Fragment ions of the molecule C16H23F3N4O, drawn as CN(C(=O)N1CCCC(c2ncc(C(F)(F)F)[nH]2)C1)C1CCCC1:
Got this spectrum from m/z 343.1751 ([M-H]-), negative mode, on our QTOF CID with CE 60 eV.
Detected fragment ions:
m/z=343.1755 intensity=2 assignment=C16H22F3N4O-
m/z=218.0911 intensity=34 assignment=C9H11F3N3-
m/z=216.0757 intensity=17 assignment=C9H9F3N3-
m/z=198.0852 intensity=5 assignment=C9H10F2N3-
m/z=188.0564 intensity=2 assignment=C8H7F3N2-
m/z=188.0447 intensity=9 assignment=C7H5F3N3-
m/z=187.0486 intensity=3 assignment=C8H6F3N2-
m/z=178.0785 intensity=4 assignment=C9H9FN3-
m/z=174.0405 intensity=9 assignment=C7H5F3N2-
m/z=169.0592 intensity=2
m/z=161.0331 intensity=100 assignment=C6H4F3N2-
m/z=158.0748 intensity=2
m/z=149.0510 intensity=4 assignment=C8H6FN2-
m/z=148.0252 intensity=36 assignment=C5H3F3N2-
m/z=141.0269 intensity=3 assignment=C6H3F2N2-
m/z=129.0267 intensity=2 assignment=C5H3F2N2-
m/z=87.9988 intensity=6
CCS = 189.5
